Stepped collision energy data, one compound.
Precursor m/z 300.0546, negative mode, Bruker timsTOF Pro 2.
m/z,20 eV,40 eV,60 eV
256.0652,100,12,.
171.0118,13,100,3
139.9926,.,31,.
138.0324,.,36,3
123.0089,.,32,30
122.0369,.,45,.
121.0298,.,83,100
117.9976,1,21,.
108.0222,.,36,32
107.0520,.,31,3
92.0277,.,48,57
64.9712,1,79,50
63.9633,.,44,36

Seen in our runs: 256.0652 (C11H14NO4S-) tops the low-energy scan, 121.0298 (C7H5O2-) tops the high-energy scan.
Adduct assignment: [M-H]-
Can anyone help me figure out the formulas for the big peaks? 256.0652 C11H14NO4S-; 171.0118 C7H7O3S-; 139.9926 C6H4O2S-; 122.0369 C7H6O2-; 121.0298 C7H5O2-; 117.9976 C3H4NO2S-; 92.0277 C6H4O-; 64.9712 HO2S-
Proposed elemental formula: C12H15NO6S
Structure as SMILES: COc1ccc(S(=O)(=O)N2CC(C(=O)O)C2)c(OC)c1
